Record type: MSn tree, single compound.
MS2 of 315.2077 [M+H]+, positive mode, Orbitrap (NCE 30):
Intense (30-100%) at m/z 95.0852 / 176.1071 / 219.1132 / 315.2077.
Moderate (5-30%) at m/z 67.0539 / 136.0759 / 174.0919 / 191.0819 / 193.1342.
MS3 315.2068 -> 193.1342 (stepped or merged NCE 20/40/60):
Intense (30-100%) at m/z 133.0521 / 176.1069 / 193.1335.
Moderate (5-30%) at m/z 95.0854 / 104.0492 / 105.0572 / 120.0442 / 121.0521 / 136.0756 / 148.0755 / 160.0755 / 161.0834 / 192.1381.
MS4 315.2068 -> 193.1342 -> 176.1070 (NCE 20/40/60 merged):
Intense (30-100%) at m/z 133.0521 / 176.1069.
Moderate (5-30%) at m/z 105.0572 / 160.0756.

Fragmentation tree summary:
C19H27N2O2+ -(C8H10O)-> C11H17N2O+ -(H3N)-> C11H14NO+
- Proposed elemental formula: C19H26N2O2
- Proposed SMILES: COc1ccccc1N1CCC(NC(=O)C(C2CC2)C2CC2)C1
